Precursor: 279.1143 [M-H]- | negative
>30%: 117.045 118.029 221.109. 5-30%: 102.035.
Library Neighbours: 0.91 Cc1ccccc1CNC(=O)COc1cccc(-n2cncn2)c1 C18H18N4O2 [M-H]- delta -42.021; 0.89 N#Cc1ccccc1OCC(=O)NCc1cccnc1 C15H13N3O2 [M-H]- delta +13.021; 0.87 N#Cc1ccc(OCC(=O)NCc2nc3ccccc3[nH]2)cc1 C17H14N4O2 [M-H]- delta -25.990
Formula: C17H16N2O2
Smiles: c1cc(OCC(=O)NCc2ccccc2C)ccc1C#N
Instrument: Bruker timsTOF Pro 2
Collision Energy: 20/40/60 eV combined
Ccs: 179.0
